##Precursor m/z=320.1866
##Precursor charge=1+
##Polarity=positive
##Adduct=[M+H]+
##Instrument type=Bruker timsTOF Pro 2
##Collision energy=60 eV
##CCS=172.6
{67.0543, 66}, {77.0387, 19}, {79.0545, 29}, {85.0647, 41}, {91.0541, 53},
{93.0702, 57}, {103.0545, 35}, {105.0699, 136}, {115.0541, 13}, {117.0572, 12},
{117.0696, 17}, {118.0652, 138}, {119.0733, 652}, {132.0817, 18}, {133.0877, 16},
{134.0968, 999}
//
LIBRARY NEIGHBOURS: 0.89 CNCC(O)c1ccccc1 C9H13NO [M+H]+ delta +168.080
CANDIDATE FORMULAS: C11H25N7O2S (+0.9 ppm), C18H25NO4 (+3.0 ppm), C16H22FN5O (-4.7 ppm), C14H27FN3O2P (-9.9 ppm); 20 CHNOPSFCl formulas within 10 ppm
FORMULA: C18H25NO4
PRECURSOR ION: C18H26NO4+
DIAGNOSTIC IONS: 91.0541 = benzyl/tropylium
SMILES: CCOC(=O)C(Cc1ccccc1)N(C)C(=O)C1CCOCC1
NAME: ethyl 2-[N-methyl-1-(oxan-4-yl)formamido]-3-phenylpropanoate
